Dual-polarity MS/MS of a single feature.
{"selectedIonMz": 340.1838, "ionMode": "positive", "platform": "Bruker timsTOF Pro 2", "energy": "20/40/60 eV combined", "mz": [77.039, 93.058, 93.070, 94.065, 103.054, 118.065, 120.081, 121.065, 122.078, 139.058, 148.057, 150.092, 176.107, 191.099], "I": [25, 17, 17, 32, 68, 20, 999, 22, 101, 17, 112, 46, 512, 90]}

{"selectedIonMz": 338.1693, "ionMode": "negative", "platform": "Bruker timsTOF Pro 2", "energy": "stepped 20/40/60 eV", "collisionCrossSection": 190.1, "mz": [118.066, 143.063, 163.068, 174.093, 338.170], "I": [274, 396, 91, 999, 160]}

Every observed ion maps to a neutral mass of 339.1765 from 340.1838 as [M+H]+; 339.1766 from 338.1693 as [M-H]-.
{"formula": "C17H23F2N3O2", "fragments": "from the [M+H]+ precursor, 191.099 C8H13F2N2O+; 176.107 C11H14NO+; 148.057 C6H8F2NO+; 122.078 C5H10F2N+; 120.081 C8H10N+", "smiles": "CCC(=O)Nc1ccc(C(C)NC(=O)N(CC(F)F)C2CC2)cc1"}
